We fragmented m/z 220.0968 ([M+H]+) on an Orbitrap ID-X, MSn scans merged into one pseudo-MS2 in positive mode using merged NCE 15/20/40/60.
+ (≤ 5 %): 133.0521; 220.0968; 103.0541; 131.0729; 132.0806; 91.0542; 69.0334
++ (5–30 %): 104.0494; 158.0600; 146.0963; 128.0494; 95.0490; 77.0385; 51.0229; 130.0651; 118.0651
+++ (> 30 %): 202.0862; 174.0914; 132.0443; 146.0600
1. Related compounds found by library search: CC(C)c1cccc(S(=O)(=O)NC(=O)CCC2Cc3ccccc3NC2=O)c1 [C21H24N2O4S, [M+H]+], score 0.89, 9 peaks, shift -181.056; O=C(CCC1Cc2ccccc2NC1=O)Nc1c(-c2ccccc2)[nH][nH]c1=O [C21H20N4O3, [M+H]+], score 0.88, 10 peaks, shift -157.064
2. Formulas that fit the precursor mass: C12H13NO3 (-0.1 ppm), C10H15F2NS (+0.9 ppm), C7H14ClN5O (+3.8 ppm), C6H14N5O2P (+4.6 ppm)
3. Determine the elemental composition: C12H13NO3
4. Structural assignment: O=C(O)CCC1Cc2ccccc2NC1=O
